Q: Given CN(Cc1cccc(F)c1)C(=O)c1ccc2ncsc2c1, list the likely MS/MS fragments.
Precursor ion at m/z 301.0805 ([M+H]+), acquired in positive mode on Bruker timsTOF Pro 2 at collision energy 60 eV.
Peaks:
83.029 35%
89.039 4% [C7H5+]
109.045 100% [C7H6F+]
134.006 13% [C7H4NS+]
160.009 3% [C8H4N2S+]
CCS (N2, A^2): 169.3
